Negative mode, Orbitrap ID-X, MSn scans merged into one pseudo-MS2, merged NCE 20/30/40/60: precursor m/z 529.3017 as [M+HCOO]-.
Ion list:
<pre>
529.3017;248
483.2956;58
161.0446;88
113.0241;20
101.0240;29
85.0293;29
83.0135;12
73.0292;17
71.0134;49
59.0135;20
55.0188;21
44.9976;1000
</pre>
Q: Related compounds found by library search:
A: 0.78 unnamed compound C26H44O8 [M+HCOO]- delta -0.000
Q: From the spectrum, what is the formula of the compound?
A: C26H44O8
Q: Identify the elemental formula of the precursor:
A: C27H45O10-
Q: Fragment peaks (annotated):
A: 483.2956 C26H43O8-, 161.0446 C6H9O5-, 71.0134 C3H3O2-, 44.9976 CHO2-
Q: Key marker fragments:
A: 113.0241 = hexuronic-acid or hexose ring fragment; 59.0135 = acetate or sugar cross-ring ion
Q: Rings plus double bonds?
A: 5
Q: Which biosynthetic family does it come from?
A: Terpenoids > Diterpenoids
Q: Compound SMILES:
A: CC1(C(O)CO)C=C2CCC3C(C)(C)C(OC4OC(CO)C(O)C(O)C4O)CCC3(C)C2CC1
Q: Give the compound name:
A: Darutoside
Q: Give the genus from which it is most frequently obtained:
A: Sigesbeckia
